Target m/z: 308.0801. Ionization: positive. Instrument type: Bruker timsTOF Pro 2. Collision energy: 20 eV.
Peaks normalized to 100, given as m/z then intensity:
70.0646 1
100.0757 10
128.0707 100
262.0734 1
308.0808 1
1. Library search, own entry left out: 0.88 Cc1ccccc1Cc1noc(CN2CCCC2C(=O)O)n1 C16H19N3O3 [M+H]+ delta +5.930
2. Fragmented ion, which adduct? [M+H]+
3. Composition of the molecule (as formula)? C14H14ClN3O3
4. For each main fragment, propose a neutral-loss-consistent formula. 128.0707 C6H10NO2+, 100.0757 C5H10NO+
5. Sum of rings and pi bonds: 9
6. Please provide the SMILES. O=C(O)C1CCCN1Cc1nc(-c2cccc(Cl)c2)no1
